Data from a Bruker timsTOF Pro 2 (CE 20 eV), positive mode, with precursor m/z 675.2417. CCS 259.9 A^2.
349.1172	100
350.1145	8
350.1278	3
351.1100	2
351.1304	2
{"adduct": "[2M+Na]+", "neutral_mass": "326.1267", "formula": "C18H18N2O4", "rdbe": "11"}
